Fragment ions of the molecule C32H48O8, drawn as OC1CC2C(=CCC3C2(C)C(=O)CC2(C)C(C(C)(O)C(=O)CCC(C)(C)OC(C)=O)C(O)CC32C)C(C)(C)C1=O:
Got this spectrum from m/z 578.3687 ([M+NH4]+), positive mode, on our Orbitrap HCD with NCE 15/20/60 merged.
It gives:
69.0694 Th, 13;
95.0851 Th, 26;
113.0956 Th, 45;
147.1163 Th, 9;
167.1063 Th, 8;
465.2991 Th, 14;
483.3098 Th, 42;
501.3203 Th, 100
